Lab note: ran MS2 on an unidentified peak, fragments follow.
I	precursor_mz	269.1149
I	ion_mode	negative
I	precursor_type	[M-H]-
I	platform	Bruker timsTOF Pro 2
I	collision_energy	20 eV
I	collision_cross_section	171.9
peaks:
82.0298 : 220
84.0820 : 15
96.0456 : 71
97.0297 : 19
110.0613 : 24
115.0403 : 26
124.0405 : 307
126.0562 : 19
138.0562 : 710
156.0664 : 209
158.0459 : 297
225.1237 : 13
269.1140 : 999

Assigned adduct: [M-H]-. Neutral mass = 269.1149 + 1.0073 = 270.1222 Da.
Neutral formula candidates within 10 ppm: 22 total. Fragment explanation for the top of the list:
C12H18N2O5 +2.2 ppm, 100%
C13H14N6O -2.7 ppm, 87%
C10H15FN6O2 -6.9 ppm, 84%
C11H19N4O2P -8.8 ppm, 84%
C12H18N2O5 explains m/z 115.0403 as C5H7O3-, a fragment for which C13H14N6O has no subformula.
Best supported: C12H18N2O5, mass error +2.2 ppm, RDBE 5.
Taking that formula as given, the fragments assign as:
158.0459 C6H8NO4-, loss of C6H9NO
138.0562 C7H8NO2-, loss of C5H9NO3
124.0405 C6H6NO2-, loss of C6H11NO3
96.0456 C5H6NO-, loss of C7H11NO4
82.0298 C4H4NO-, loss of C8H13NO4
Correct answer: COCCC(NC(=O)c1cc(C(C)C)no1)C(=O)O with formula C12H18N2O5
Other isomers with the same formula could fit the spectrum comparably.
